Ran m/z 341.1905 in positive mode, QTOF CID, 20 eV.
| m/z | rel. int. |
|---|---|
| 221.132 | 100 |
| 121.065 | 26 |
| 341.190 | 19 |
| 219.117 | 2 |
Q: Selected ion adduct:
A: [M+H]+
Q: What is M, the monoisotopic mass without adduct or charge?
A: 340.1821
Q: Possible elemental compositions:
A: C17H28N2O3S (+3.4 ppm), C15H30FO5P (+5.1 ppm), C9H25ClN10O2 (-5.4 ppm); 39 CHNOPSFCl formulas within 10 ppm
Q: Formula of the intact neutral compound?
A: C17H28N2O3S
Q: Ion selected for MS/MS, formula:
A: C17H29N2O3S+
Q: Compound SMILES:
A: CCN(CC1CCCN(S(C)(=O)=O)C1)C(C)c1cccc(O)c1
